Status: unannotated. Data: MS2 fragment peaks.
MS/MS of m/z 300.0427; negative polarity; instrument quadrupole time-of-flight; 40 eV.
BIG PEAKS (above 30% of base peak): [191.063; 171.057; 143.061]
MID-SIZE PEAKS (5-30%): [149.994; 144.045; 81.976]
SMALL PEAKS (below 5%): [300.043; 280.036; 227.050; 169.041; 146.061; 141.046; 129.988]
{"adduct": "[M-H]-", "formula": "C12H10F3N3OS", "name": "N-[5-(difluoromethyl)-1,3,4-thiadiazol-2-yl]-3-(2-fluorophenyl)propanamide", "smiles": "FC(F)c1nnc(NC(=O)CCc2ccccc2F)s1"}
